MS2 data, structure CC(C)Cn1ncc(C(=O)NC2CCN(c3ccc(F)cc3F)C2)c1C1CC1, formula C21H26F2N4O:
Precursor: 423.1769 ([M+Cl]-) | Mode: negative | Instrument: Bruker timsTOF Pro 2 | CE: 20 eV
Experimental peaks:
strong (>30%): 356.1434
medium (5-30%): 357.1274 358.1482
weak (<5%): 377.1624
